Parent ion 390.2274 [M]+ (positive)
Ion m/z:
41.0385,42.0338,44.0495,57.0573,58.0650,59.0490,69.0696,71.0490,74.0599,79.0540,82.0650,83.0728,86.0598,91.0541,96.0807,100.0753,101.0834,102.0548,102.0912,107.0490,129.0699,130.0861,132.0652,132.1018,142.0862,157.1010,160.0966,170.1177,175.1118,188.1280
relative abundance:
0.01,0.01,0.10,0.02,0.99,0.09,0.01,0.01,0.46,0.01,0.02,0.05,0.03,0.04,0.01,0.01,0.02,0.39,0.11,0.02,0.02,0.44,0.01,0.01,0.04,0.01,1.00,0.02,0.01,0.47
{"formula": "C22H32NO5+", "name": "Sofpironium", "smiles": "CCOC(=O)C[N+]1(C)CCC(OC(=O)C(O)(c2ccccc2)C2CCCC2)C1", "instrument": "Orbitrap ID-X", "collision_energy": "NCE 60"}
